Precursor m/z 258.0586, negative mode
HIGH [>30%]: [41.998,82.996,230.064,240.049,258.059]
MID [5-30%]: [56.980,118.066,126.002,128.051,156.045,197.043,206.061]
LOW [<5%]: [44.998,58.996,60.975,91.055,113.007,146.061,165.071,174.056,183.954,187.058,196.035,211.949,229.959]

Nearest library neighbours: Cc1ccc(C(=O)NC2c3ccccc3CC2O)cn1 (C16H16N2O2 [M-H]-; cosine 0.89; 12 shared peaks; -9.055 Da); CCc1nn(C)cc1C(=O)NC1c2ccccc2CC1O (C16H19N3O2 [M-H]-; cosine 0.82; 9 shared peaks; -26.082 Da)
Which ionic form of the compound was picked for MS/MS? [M-H]-
Formula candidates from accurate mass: C11H11F2NO4 (+1.0 ppm), C14H13NO2S (-3.2 ppm), C6H15ClFN5OS (-4.3 ppm); 12 CHNOPSFCl formulas within 5 ppm
Based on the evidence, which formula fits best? C14H13NO2S
Losses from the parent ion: H2O (water) to 240.049; CO (carbon monoxide) to 230.064
Which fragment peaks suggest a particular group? 41.998 = cyanate
What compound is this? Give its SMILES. O=C(NC1c2ccccc2CC1O)c1ccsc1
MS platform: Orbitrap ID-X, MSn scans merged into one pseudo-MS2
Which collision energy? merged NCE 20/30/40/60
